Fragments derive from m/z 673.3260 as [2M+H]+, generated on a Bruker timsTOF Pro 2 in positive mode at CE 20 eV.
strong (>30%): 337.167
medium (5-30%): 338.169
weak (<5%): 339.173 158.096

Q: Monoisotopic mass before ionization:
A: 336.1586
Q: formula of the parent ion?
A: C38H41N8O4+
Q: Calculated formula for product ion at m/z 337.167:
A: C19H21N4O2+
Q: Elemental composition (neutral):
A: C19H20N4O2
Q: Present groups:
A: amide, urea, benzene ring, indole
Q: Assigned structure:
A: CCn1cc(CC(=O)Nc2ccc(NC(N)=O)cc2)c2ccccc21
